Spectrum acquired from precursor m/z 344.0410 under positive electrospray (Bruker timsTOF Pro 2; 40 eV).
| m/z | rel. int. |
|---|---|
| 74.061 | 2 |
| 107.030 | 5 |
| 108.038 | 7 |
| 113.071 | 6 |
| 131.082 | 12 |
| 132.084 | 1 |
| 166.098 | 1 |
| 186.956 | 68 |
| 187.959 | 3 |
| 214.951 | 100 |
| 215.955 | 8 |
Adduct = [M+H]+
Formula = C13H15BrFN3O2
Smiles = CNC(=O)NC1CN(C(=O)c2cc(F)cc(Br)c2C)C1
Name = 1-[1-(3-bromo-5-fluoro-2-methylbenzoyl)azetidin-3-yl]-3-methylurea
